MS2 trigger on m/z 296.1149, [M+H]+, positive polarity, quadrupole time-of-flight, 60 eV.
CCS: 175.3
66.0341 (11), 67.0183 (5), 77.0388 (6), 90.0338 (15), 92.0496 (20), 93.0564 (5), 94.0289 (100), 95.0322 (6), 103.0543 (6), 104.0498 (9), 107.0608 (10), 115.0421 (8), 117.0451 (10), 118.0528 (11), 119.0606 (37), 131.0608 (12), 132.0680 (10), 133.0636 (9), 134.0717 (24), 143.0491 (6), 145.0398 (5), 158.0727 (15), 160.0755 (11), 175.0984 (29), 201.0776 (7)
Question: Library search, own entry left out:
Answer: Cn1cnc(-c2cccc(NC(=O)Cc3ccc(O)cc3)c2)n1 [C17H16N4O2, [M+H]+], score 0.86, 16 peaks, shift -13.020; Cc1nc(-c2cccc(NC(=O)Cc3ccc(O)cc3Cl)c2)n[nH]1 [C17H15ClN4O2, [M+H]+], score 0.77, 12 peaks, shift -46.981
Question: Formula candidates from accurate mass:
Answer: C15H13N5O2 (+2.4 ppm), C11H21NO6S (-4.5 ppm), C9H15F2N5O4 (-5.4 ppm), C12H19F2NO3S (+7.6 ppm), C12H23ClNO3P (-9.4 ppm); 29 CHNOPSFCl formulas within 10 ppm
Question: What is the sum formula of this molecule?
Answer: C15H13N5O2
Question: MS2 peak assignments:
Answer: 201.0776 C10H9N4O+; 175.0984 C9H11N4+; 158.0727 C9H8N3+; 104.0498 C7H6N+; 94.0289 C5H4NO+; 92.0496 C6H6N+; 90.0338 C6H4N+; 66.0341 C4H4N+
Question: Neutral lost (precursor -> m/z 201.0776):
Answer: C5H5NO
Question: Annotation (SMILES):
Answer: Cn1cnc(-c2cccc(NC(=O)c3ncccc3O)c2)n1
